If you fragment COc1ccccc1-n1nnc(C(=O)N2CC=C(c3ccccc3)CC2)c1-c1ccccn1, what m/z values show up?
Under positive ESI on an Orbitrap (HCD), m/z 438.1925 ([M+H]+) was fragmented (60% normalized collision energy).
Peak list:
```text
236.058 | 999
238.074 | 426
128.062 | 371 (C10H8+)
210.079 | 251
180.068 | 240
193.076 | 233
223.087 | 191
195.092 | 159
251.082 | 159
104.049 | 123
208.063 | 115
143.085 | 111 (C11H11+)
```
